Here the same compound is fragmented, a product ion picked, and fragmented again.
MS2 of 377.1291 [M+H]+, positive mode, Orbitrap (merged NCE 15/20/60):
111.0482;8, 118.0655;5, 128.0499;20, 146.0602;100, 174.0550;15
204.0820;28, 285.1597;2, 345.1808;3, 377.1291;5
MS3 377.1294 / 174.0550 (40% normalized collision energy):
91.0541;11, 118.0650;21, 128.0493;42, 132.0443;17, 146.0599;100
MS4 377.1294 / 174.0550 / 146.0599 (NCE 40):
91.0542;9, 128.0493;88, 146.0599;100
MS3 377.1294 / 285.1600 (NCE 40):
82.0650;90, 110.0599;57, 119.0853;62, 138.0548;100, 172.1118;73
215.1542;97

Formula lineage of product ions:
C22H18FN2O3+, minus C12H10FNO gives C10H8NO2+, minus CO gives C9H8NO+
Q: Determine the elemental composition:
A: C22H17FN2O3
Q: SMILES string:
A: C(=O)(Nc1c(F)cccc1Oc1ccccc1)C1CC(=O)Nc2ccccc21
